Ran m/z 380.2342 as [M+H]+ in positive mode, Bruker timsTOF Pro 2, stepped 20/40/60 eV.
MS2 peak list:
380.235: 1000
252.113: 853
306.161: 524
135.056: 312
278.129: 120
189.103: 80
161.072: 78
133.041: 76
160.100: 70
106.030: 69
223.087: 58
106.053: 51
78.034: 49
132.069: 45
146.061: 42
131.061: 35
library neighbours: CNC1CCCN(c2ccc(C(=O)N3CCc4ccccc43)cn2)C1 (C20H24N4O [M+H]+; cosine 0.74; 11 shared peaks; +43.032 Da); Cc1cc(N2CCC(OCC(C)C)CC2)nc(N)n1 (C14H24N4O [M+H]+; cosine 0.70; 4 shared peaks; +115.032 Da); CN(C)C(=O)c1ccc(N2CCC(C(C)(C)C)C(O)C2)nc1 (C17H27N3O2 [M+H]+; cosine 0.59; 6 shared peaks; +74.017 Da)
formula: C23H29N3O2
rdbe: 11
smiles: CC(C)COC1CCN(c2ccc(C(=O)N3CCc4ccccc43)cn2)CC1
